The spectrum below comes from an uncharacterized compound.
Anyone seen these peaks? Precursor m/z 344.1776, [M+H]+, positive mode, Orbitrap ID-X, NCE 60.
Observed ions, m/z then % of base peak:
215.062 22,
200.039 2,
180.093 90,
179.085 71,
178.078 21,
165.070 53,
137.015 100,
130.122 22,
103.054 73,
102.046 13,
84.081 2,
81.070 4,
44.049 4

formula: C21H26ClNO
smiles: CN1CCCC1CCOC(C)(c1ccccc1)c1ccc(Cl)cc1
name: clemastine
